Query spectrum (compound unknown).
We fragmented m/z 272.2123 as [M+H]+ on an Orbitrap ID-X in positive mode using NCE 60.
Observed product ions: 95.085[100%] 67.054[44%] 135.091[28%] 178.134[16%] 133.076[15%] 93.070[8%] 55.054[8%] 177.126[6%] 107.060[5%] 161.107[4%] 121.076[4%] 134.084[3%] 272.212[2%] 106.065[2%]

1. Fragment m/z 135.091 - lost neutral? C9H15N
2. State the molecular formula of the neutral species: C17H25N3
3. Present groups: tertiary amine; aniline nitrogen; benzene ring; piperazine
4. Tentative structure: Nc1ccc(N2CCN(C3CC4CCC3C4)CC2)cc1
